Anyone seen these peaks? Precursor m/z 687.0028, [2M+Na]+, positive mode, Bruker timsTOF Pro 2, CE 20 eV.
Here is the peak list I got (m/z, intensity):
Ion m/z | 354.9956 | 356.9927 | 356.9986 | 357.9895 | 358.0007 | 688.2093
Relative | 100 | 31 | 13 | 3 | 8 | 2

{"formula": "C12H13ClN2O3S2", "rdbe": "7"}
